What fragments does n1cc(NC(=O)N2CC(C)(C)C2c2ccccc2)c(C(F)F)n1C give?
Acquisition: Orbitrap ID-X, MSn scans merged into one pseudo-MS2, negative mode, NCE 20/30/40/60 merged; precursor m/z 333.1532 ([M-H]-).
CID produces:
64.0065 26
181.0771 31
222.1036 18
250.1226 22
263.0938 17
265.1458 35
293.1409 27
333.1529 100
